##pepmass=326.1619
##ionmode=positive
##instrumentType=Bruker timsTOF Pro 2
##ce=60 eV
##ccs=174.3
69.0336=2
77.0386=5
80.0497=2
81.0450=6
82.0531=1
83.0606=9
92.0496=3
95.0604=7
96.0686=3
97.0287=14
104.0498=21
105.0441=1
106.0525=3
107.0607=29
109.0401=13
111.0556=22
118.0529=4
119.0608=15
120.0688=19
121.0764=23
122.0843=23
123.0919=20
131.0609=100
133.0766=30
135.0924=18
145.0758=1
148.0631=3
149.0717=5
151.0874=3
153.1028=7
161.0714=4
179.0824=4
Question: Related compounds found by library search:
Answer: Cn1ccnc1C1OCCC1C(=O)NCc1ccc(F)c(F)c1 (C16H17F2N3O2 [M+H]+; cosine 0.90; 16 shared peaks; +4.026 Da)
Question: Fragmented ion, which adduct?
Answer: [M+H]+
Question: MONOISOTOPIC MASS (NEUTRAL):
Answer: 325.1539
Question: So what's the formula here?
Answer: C17H19N5O2
Question: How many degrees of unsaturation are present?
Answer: 11
Question: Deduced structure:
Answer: C(NC(=O)C1CCOC1c1nccn1C)c1nc2ccccc2[nH]1
Question: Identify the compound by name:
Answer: (2R,3R)-N-[(1H-1,3-benzodiazol-2-yl)methyl]-2-(1-methyl-1H-imidazol-2-yl)oxolane-3-carboxamide
